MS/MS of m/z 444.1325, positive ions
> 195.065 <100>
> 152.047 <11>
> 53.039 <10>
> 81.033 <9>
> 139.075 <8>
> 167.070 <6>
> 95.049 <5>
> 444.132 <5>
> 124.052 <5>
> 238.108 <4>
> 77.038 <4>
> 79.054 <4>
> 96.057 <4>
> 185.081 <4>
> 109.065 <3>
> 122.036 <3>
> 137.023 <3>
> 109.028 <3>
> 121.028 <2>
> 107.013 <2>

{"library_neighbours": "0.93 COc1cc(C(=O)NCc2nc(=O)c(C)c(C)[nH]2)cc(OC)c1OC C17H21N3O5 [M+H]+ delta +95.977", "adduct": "[M+H]+", "formula": "C22H22ClN3O5", "smiles": "c1cc(-c2ccc(=O)n(CCNC(=O)c3cc(OC)c(OC)c(OC)c3)n2)ccc1Cl", "instrument": "Orbitrap ID-X, MSn scans merged into one pseudo-MS2", "collision_energy": "merged NCE 20/30/40/60"}
